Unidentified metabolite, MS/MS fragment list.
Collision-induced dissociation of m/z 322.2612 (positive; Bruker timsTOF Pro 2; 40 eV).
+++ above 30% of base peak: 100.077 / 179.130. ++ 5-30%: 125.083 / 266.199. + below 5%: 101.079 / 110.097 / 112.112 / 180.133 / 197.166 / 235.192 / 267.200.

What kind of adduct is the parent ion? [M+H]+. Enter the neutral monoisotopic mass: 321.2529. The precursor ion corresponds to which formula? C17H32N5O+. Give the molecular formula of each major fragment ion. 179.130 C9H15N4+; 125.083 C5H9N4+; 100.077 C5H10NO+. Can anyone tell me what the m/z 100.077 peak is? C5H10NO+. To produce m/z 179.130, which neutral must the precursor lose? C8H17NO. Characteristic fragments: 100.077 = methylene-morpholinium. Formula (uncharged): C17H31N5O. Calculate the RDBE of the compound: 5. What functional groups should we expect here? tertiary amine; piperidine; morpholine. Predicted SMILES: CC(C)(C)n1ncnc1CN1CCCC(CN2CCOCC2)C1.
